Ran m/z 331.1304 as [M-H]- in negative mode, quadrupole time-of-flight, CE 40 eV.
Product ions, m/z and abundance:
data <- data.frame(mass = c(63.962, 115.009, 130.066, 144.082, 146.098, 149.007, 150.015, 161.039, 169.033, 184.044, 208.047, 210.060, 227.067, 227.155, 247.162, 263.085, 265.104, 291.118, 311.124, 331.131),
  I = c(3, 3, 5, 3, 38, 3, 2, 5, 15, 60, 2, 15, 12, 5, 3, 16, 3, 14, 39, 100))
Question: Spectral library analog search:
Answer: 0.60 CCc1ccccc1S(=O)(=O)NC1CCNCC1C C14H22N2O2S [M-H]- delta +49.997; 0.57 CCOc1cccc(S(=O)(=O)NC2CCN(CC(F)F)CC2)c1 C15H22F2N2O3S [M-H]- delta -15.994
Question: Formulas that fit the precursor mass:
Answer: C23H18F2 (+0.1 ppm), C15H22F2N2O2S (+2.0 ppm), C12H24Cl2F2N4 (+9.2 ppm); 59 CHNOPSFCl formulas within 10 ppm
Question: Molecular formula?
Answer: C15H22F2N2O2S
Question: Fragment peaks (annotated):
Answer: 311.124 C15H20FN2O2S-; 263.085 C13H15N2O2S-; 210.060 C10H12NO2S-; 184.044 C8H10NO2S-; 169.033 C8H9O2S-
Question: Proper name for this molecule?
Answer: N-[1-(2,2-difluoroethyl)piperidin-4-yl]-2-ethylbenzene-1-sulfonamide
Question: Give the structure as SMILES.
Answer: c1cccc(CC)c1S(=O)(=O)NC1CCN(CC(F)F)CC1
